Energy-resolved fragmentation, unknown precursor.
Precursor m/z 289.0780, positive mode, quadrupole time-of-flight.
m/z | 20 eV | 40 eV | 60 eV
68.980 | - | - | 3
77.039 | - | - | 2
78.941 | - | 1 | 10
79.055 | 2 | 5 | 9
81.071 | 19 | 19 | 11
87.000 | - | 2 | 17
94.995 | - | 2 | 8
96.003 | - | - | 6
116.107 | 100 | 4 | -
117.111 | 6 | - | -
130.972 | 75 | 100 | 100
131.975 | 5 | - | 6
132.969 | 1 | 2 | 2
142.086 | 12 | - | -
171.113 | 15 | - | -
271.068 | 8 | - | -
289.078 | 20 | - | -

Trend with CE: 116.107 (C6H14NO+) dominant early, 130.972 (C5H4ClS+) dominant late.
adduct: [M+H]+
fragments: 171.113 C8H15N2O2+, 142.086 C7H12NO2+, 130.972 C5H4ClS+, 116.107 C6H14NO+, 81.071 C6H9+
formula: C12H17ClN2O2S
smiles: O=C(NCc1ccc(Cl)s1)NC1CCC(CO)C1
